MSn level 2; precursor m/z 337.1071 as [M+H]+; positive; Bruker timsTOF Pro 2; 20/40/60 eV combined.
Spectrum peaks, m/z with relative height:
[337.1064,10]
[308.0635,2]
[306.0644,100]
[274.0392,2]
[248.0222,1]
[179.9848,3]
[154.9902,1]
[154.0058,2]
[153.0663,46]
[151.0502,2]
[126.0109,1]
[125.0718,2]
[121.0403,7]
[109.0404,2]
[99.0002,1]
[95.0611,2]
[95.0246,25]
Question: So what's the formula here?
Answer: C15H17ClN4O3
Question: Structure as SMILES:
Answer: CNC(=O)c1cc(NC(=O)c2cnn(CCOC)c2)ccc1Cl
